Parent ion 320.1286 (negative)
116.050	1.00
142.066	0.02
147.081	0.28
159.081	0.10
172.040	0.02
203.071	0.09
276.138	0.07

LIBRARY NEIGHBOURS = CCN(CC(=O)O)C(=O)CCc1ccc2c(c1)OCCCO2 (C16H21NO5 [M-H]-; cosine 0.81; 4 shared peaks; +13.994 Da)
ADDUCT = [M-H]-
FORMULA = C20H19NO3
NEUTRAL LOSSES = CO2 (carbon dioxide) to 276.138
RDBE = 12
GROUPS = carboxylic acid; ketone; benzene ring; indole
NAME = Auxinole
SMILES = Cc1cc(C)ccc1C(=O)CC(C(=O)O)c1c[nH]c2ccccc12
INSTRUMENT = Orbitrap ID-X
COLLISION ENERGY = 20% (normalized)
